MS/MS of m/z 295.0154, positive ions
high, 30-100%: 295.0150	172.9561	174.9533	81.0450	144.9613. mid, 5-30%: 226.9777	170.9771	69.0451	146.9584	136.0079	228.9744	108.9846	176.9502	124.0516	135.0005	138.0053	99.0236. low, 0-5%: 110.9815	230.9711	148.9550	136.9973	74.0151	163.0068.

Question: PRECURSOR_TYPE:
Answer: [M+H]+
Question: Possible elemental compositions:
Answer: C12H8Cl2N4O (+2.1 ppm), C13H5F3N2OS (+2.2 ppm), C9H14Cl2F2O2S (+7.4 ppm), C10H9F2O6P (-8.0 ppm); 76 CHNOPSFCl formulas within 10 ppm
Question: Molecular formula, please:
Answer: C12H8Cl2N4O
Question: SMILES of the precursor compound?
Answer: c1cc(-c2nnc(Cn3ccnc3)o2)c(Cl)cc1Cl
Question: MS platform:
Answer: Bruker timsTOF Pro 2
Question: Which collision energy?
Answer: stepped 20/40/60 eV
Question: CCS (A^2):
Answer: 170.8
